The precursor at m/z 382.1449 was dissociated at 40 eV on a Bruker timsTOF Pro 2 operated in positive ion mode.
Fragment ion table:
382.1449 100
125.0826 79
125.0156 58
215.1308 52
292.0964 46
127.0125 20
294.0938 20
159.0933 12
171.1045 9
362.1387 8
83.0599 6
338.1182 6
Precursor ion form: [M+H]+. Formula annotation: C17H21ClFN5O2. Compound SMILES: Cn1c(C(=O)NCc2ccc(Cl)cc2)nnc1N1CCOC(CCF)C1. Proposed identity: N-[(4-chlorophenyl)methyl]-5-[2-(2-fluoroethyl)morpholin-4-yl]-4-methyl-4H-1,2,4-triazole-3-carboxamide.
